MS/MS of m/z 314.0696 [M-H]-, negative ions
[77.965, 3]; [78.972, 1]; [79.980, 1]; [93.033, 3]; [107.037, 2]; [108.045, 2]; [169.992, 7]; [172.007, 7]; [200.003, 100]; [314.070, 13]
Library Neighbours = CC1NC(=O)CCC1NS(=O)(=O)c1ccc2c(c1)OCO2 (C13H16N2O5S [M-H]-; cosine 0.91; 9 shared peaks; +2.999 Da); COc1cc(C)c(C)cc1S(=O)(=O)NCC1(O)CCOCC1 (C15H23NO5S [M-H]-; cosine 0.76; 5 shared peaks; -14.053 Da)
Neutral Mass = 315.0777
Formula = C13H17NO6S
Smiles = CC(C)C(CNS(=O)(=O)c1ccc2c(c1)OCO2)C(=O)O
Instrument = Bruker timsTOF Pro 2
Collision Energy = 20/40/60 eV combined
Ccs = 183.6
